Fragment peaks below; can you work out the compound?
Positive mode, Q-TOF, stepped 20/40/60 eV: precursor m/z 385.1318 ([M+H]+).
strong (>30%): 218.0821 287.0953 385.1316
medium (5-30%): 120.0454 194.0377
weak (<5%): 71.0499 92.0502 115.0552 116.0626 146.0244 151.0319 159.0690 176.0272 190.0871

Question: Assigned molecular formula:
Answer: C21H21ClN2O3
Question: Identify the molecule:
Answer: N-[3-(5-chloro-1,2,3,4-tetrahydroisoquinoline-2-carbonyl)phenyl]oxolane-2-carboxamide
Question: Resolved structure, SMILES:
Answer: O=C(Nc1cccc(C(=O)N2CCc3c(Cl)cccc3C2)c1)C1CCCO1
